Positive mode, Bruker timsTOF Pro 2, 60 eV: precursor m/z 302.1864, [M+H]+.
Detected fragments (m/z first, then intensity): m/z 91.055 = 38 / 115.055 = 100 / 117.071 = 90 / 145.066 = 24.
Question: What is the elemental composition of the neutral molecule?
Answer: C17H23N3O2
Question: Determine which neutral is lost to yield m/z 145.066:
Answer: C7H15N3O
Question: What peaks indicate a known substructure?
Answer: 91.055 = benzyl/tropylium
Question: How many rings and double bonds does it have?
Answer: 8
Question: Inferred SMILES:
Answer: NC(=O)NCC1CCCCN1C(=O)c1cccc2c1CCC2
